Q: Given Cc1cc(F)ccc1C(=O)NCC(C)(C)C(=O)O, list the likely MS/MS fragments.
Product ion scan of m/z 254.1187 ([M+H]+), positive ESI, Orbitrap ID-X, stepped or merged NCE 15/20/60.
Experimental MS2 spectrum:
- abundant: 137.040 [C8H6FO+]; 109.044 [C7H6F+]; 236.108 [C13H15FNO2+]
- less abundant: 208.113 [C12H15FNO+]; 254.119 [C13H17FNO3+]; 83.029
- low abundance: 100.076 [C5H10NO+]; 125.039 [C7H6FO+]; 72.081 [C4H10N+]
